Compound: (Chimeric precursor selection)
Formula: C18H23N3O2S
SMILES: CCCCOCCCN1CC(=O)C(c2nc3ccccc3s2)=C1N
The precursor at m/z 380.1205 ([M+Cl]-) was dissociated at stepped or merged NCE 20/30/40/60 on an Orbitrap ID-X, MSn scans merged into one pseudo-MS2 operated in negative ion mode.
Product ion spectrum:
44.998(28)
90.035(22)
126.011(70)
173.017(15) C9H5N2S-
175.007(100)
230.038(23)
268.064(96)
270.070(13) C14H12N3OS-
312.054(45)
344.143(57) C18H22N3O2S-
